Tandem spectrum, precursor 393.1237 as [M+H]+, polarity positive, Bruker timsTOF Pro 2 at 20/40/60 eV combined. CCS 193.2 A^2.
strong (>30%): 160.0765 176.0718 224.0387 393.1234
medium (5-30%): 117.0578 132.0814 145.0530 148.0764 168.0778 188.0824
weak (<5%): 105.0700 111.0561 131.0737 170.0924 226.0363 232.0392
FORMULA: C17H20N4O5S
SMILES: Cc1nnc(C2CN(S(=O)(=O)c3ccc4c(c3)C(C)(C)C(=O)N4)CCO2)o1
